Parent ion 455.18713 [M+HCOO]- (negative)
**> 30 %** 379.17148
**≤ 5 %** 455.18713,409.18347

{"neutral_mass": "410.1905", "formula": "C22H28F2O5", "fragments": "379.17148 C21H25F2O4-", "class": "Lipids and lipid-like molecules > Steroids and steroid derivatives > Hydroxysteroids", "smiles": "CC1CC2C3CC(F)C4=CC(=O)C=CC4(C)C3(F)C(O)CC2(C)C1(O)C(=O)CO", "instrument": "Orbitrap ID-X", "collision_energy": "NCE 20%"}
